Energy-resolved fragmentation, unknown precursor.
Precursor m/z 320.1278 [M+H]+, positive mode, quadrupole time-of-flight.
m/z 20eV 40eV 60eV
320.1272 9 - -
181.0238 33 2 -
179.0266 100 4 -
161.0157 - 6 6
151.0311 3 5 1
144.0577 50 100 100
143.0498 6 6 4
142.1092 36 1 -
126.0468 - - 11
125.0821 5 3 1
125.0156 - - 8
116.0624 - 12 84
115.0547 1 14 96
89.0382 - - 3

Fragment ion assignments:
179.0266 C10H8ClO+, 142.1092 C5H12N5+, 126.0468 C10H6+, 116.0624 C9H8+, 115.0547 C9H7+
Predicted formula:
C15H18ClN5O
Structural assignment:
CCCC(NC(=O)C1CC1c1cccc(Cl)c1)c1nnn[nH]1
